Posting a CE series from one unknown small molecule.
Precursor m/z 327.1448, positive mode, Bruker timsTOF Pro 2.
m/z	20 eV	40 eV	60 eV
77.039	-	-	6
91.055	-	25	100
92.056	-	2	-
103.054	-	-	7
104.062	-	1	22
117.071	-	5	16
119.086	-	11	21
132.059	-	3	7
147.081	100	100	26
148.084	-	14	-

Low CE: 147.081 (C10H11O+) most intense. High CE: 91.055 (C7H7+) most intense.
adduct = [M+H]+
formula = C17H18N4O3
smiles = c1(C(C)C)ccc(C(=O)NCCn2cc(C#N)c(=O)[nH]c2=O)cc1
name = N-[2-(5-cyano-2,4-dioxo-1,2,3,4-tetrahydropyrimidin-1-yl)ethyl]-4-(propan-2-yl)benzamide
